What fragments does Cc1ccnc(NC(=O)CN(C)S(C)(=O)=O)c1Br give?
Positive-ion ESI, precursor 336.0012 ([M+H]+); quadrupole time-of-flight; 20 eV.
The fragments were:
High [30-100%]: 122.027 257.016 336.002. Mid [5-30%]: 186.987 226.982 258.009.
